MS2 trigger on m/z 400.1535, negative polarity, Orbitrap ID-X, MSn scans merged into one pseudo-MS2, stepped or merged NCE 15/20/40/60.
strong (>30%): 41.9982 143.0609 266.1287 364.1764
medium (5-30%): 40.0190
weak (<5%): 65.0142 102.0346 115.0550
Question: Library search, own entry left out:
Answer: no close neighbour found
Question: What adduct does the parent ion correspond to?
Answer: [M+Cl]-
Question: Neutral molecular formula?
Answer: C20H23N5O2
Question: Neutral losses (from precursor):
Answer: ClH (hydrogen chloride) to 364.1764
Question: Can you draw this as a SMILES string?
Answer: c1ccccc1-c1cc(C(=O)NC2(c3nc(CC)no3)CCCCC2)[nH]n1
Question: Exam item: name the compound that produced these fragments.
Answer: N-[1-(3-ETHYL-1,2,4-OXADIAZOL-5-YL)CYCLOHEXYL]-3-PHENYL-1H-PYRAZOLE-5-CARBOXAMIDE
